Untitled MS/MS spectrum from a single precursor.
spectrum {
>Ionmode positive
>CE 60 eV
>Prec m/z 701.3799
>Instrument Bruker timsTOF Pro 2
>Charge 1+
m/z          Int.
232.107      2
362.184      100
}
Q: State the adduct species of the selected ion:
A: [2M+Na]+
Q: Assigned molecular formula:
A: C20H25N3O2
Q: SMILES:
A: O=C(CCc1nnc(C2CCCC2)o1)NC1CCCc2ccccc21
